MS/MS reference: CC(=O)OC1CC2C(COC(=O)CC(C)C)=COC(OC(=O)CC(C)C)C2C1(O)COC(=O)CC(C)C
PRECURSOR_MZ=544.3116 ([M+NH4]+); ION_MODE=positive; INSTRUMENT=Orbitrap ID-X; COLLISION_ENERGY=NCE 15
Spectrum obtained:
407.207   3 C22H31O7+, 340.176   5, 323.149   100 C17H23O6+, 322.166   4, 161.060   44 C10H9O2+
